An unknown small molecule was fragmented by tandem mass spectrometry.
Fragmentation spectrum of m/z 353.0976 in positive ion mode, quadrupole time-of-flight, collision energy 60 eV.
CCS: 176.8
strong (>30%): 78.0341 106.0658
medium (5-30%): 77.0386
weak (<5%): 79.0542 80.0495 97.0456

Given [M+H]+, one obtains M = 353.0976 - 1.0073 = 352.0903 Da.
Of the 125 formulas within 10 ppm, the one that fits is C16H17FN2O4S (+2.9 ppm, RDBE 9).
Fragment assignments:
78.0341 C5H4N+, loss of C11H14FNO4S
77.0386 C6H5+, loss of C10H13FN2O4S; phenyl
The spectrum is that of 2-fluoro-5-methyl-3-{methyl[1-(pyridin-2-yl)ethyl]sulfamoyl}benzoic acid, C16H17FN2O4S, SMILES Cc1cc(C(=O)O)c(F)c(S(=O)(=O)N(C)C(C)c2ccccn2)c1.
